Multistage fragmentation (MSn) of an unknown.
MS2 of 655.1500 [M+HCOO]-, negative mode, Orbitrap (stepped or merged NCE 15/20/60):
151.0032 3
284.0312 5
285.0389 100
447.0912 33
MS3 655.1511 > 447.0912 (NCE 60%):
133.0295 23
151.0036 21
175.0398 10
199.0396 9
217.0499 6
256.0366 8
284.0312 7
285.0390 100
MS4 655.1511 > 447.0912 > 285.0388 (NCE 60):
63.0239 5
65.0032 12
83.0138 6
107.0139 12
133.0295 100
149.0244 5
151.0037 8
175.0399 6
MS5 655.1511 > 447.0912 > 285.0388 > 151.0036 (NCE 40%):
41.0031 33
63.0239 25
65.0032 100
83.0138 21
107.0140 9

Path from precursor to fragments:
C28H31O18- -(C7H12O7)-> C21H19O11- -(C6H10O5)-> C15H9O6-
Question: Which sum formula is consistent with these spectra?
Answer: C27H30O16
Question: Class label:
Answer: Phenylpropanoids and polyketides > Flavonoids > Flavonoid glycosides
Question: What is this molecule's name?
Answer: Luteolin 3',4'-di-O-beta-D-glucopyranoside
Question: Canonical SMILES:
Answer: O=c1cc(-c2ccc(OC3OC(CO)C(O)C(O)C3O)c(OC3OC(CO)C(O)C(O)C3O)c2)oc2cc(O)cc(O)c12
